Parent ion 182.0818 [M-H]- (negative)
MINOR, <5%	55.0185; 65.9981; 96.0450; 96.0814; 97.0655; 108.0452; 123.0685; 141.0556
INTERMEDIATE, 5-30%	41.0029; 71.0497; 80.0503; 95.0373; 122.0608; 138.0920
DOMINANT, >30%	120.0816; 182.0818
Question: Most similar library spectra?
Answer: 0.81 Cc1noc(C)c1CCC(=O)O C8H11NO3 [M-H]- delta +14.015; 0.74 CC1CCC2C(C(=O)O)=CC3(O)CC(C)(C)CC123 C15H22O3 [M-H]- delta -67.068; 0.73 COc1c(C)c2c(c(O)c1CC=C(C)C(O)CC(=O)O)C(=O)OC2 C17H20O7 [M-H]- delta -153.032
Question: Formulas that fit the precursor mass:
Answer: C7H15F2NS (-1.4 ppm), C4H14ClN5O (+2.1 ppm), C9H13NO3 (-2.5 ppm)
Question: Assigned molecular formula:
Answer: C9H13NO3
Question: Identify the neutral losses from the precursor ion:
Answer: CO2 (carbon dioxide) to 138.0920, C2H4O2 (acetic acid) to 122.0608
Question: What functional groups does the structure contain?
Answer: carboxylic acid
Question: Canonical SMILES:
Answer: Cc1noc(C)c1C(C)CC(=O)O
Question: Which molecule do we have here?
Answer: 3-(dimethyl-1,2-oxazol-4-yl)butanoic acid
Question: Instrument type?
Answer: Orbitrap ID-X, MSn scans merged into one pseudo-MS2
Question: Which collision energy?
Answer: stepped or merged NCE 20/30/40/60
